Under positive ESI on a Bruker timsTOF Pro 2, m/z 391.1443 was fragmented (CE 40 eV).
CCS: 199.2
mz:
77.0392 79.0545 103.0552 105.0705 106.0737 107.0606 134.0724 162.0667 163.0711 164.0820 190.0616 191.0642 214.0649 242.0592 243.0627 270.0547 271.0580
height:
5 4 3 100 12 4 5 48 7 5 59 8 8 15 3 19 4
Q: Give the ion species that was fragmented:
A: [M+H]+
Q: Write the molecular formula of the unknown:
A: C18H22N4O4S
Q: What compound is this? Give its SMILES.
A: Cc1ccccc1CNC(=O)Cn1cnc2c(c1=O)CCN(S(C)(=O)=O)C2
Q: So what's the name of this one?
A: 2-{7-methanesulfonyl-4-oxo-3H,4H,5H,6H,7H,8H-pyrido[3,4-d]pyrimidin-3-yl}-N-[(2-methylphenyl)methyl]acetamide
